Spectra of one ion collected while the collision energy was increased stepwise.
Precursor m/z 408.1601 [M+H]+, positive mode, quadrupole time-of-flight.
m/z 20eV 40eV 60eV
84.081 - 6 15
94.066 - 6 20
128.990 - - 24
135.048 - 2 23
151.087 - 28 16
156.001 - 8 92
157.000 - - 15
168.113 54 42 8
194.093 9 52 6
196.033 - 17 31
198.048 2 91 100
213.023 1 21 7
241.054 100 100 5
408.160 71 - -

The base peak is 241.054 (C11H11ClFN2O+) when the collision energy is low and 198.048 (C10H10ClFN+) when it is high.
Proposed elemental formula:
C19H23ClFN5O2
What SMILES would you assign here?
Cc1noc(C2CCN(C(=O)NC3CCN(c4ccc(Cl)c(F)c4)C3)CC2)n1
